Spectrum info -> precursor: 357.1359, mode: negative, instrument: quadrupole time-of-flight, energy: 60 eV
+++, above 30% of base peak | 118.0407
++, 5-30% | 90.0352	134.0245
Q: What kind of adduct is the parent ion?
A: [M-H]-
Q: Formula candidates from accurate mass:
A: C21H18N4O2 (+0.6 ppm), C21H23FO2S (+8.1 ppm), C14H31O4PS2 (+8.5 ppm), C16H16F2N8 (-9.6 ppm); 79 CHNOPSFCl formulas within 10 ppm
Q: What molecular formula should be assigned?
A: C21H18N4O2
Q: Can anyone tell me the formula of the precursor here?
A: C21H17N4O2-
Q: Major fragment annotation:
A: 134.0245 C7H4NO2-; 118.0407 C6H4N3-; 90.0352 C6H4N-
Q: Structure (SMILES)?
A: C(=O)(Nc1ccccc1OC)c1ccc(Cn2nnc3ccccc32)cc1
